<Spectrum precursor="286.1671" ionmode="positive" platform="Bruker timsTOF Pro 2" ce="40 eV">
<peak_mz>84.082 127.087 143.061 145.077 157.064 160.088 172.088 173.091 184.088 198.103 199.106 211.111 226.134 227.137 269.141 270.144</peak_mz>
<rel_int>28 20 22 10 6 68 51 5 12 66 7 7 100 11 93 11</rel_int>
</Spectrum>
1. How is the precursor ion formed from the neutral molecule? [M+H]+
2. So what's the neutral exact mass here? 285.1590
3. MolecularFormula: C15H19N5O
4. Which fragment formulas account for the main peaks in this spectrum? 269.141 C15H17N4O+; 226.134 C14H16N3+; 198.103 C12H12N3+; 172.088 C10H10N3+; 160.088 C9H10N3+; 143.061 C9H7N2+; 127.087 C6H11N2O+; 84.082 C5H10N+
5. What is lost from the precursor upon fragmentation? H3N (ammonia) to 269.141
6. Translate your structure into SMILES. Cc1cccc2c(NC3CCCN(C(N)=O)C3)ncnc12
7. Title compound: 3-[(8-methylquinazolin-4-yl)amino]piperidine-1-carboxamide
